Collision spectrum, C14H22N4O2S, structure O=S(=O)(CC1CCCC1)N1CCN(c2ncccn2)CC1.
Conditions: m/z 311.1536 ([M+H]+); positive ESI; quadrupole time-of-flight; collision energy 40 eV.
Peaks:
(68.0502,60) C4H6N+;(79.0297,50) C4H3N2+;(80.0501,22);(83.0862,128) C6H11+;(95.0610,29);(96.0561,967) C4H6N3+;(109.0637,56);(120.0561,131) C6H6N3+;(122.0717,999) C6H8N3+;(148.0875,57) C8H10N3+;(163.0979,59) C8H11N4+;(165.1137,115) C8H13N4+.
